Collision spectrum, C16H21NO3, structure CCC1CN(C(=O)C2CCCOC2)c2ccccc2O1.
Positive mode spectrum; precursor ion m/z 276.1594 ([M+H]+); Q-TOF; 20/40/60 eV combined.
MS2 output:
intense (>30%): 85.0650 [C5H9O+] / 113.0601 [C6H9O2+] / 164.1079 [C10H14NO+] / 276.1603 [C16H22NO3+]. moderate (5-30%): 67.0546 [C5H7+] / 120.0448 [C7H6NO+] / 122.0605 [C7H8NO+] / 162.0561 [C9H8NO2+] / 216.1023 [C13H14NO2+] / 258.1488 [C16H20NO2+]. faint (<5%): 162.0925 [C10H12NO+] / 176.1088 [C11H14NO+].
Collision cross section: 161.0
